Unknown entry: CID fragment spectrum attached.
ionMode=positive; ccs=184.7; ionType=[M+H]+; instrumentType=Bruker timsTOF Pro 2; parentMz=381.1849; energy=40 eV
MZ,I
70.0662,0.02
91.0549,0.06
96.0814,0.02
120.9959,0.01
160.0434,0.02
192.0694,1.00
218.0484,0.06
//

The [M+H]+ assignment implies a neutral mass of 381.1849 - 1.0073 = 380.1776 Da.
Taking C19H28N2O4S from the 80 candidates at 10 ppm (+1.7 ppm error, RDBE 7).
Interpretation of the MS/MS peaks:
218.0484 C8H12NO4S+, loss of C11H17N
192.0694 C7H14NO3S+, loss of C12H15NO
91.0549 C7H7+, loss of C12H22N2O4S; benzyl/tropylium
Observed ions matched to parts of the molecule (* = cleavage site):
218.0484 *C(=O)N1CC2C(OC)CS(=O)(=O)C2C1
192.0694 *N1CC2C(OC)CS(=O)(=O)C2C1
91.0549 *Cc1ccccc1
These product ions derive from CCC(CCc1ccccc1)NC(=O)N1CC2C(OC)CS(=O)(=O)C2C1, molecular formula C19H28N2O4S.
